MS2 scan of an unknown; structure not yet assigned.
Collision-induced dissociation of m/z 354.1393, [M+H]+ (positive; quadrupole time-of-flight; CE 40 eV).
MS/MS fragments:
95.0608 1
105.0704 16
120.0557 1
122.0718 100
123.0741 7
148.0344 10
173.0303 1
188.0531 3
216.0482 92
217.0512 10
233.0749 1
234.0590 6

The [M+H]+ assignment implies a neutral mass of 354.1393 - 1.0073 = 353.1320 Da.
How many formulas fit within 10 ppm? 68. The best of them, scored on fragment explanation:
C16H24N3O2PS -1.9 ppm, 97%
C17H24ClN3OS -2.4 ppm, 97%
C18H19N5OS +2.8 ppm, 97%
C14H19N5O6 -4.3 ppm, 96%
Rather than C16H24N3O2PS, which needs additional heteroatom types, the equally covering C18H19N5OS is selected (+2.8 ppm, RDBE 12).
Explaining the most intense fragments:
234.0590 C10H10N4OS+, loss of C8H10N
216.0482 C12H10NOS+, loss of C6H10N4
188.0531 C11H10NS+, loss of C7H10N4O
122.0718 C6H8N3+, loss of C12H12N2OS
105.0704 C8H9+, loss of C10H11N5OS
Fragment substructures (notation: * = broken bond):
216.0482 *C(=O)c1csc(Cc2ccc(C)cc2)n1
188.0531 *c1csc(Cc2ccc(C)cc2)n1
122.0718 *C1CCCn2ncnc21
105.0704 *Cc1ccc(C)cc1
The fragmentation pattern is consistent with Cc1ccc(Cc2nc(C(=O)NC3CCCn4ncnc43)cs2)cc1, formula C18H19N5OS.
